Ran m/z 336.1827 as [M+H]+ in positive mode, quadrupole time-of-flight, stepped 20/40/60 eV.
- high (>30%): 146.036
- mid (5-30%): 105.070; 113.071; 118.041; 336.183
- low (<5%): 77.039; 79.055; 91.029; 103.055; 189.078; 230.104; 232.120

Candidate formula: C19H21N5O. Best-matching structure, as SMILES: Cc1ccccc1CN1CCN(C(=O)c2cnn3cccnc23)CC1.
